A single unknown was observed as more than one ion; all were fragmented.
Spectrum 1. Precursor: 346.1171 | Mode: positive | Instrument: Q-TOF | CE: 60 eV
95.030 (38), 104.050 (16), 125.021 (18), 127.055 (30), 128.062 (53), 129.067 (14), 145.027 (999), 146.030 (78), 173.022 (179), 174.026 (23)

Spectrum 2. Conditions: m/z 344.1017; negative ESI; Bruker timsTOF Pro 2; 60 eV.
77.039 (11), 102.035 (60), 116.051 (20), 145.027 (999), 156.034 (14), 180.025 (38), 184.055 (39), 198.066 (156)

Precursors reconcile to 345.1098 from 346.1171 as [M+H]+, 345.1090 from 344.1017 as [M-H]-.
formula	C18H14F3N3O
fragments	from the [M+H]+ precursor, 173.022 C8H4F3O+, 145.027 C7H4F3+
name	N-(3-methyl-5-phenyl-1H-pyrazol-4-yl)-3-(trifluoromethyl)benzamide
smiles	Cc1n[nH]c(-c2ccccc2)c1NC(=O)c1cccc(C(F)(F)F)c1
